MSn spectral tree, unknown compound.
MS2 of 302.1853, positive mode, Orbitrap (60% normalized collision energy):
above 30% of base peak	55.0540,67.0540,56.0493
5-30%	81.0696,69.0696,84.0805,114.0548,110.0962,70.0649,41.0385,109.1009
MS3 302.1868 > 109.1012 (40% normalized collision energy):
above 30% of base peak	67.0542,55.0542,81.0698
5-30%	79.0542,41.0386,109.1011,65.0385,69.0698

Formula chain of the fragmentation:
C17H24N3O2+ -(C9H11N3O2)-> C8H13+
adduct: [M+H]+
formula: C17H23N3O2
smiles: CCC1(CO)CCN(c2nc(-c3ccc(C)cc3)no2)CC1
